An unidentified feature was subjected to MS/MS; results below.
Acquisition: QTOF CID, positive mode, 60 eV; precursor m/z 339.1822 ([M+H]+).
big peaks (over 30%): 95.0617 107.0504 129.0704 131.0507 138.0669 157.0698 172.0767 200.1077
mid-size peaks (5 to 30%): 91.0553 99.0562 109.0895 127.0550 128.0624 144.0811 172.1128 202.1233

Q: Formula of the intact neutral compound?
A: C19H22N4O2
Q: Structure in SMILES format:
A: O=C(NCCn1cccn1)N1CCCC2(C=Cc3ccccc3O2)C1
